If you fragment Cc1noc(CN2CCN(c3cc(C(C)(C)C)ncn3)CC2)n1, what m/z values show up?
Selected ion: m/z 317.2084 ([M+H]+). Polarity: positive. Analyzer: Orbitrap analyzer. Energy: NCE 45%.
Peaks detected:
{82.065, 13} {84.081, 10} {151.075, 6} {152.118, 10} {163.111, 4} {164.118, 5}
{178.134, 100} {179.142, 6} {204.150, 51} {233.176, 81} {317.209, 37}
